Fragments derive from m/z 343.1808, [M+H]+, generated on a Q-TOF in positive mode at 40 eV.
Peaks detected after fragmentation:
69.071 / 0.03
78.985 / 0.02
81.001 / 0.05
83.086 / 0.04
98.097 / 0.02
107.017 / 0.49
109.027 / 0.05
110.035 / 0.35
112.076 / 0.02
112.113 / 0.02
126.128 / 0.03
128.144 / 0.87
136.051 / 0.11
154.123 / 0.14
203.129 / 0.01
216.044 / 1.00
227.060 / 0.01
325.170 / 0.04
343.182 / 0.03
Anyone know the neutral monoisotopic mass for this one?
342.1726
Deduce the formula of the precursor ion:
C15H27N4O3S+
What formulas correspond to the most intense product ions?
128.144 C8H18N+, 110.035 C4H4N3O+, 107.017 C3H7O2S+
What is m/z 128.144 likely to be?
C8H18N+
Going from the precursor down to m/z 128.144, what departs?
C7H9N3O3S
Which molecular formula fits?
C15H26N4O3S
What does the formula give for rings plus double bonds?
5
What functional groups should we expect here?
urea, pyrazole
Report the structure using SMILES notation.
CC1CCN(C(=O)Nc2ccn(CCS(C)(=O)=O)n2)CC(C)C1
